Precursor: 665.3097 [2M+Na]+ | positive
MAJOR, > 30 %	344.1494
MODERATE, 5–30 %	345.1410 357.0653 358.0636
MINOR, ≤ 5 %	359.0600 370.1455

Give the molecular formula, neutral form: C18H19N5O. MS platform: Bruker timsTOF Pro 2. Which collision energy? 40 eV. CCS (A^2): 261.3.
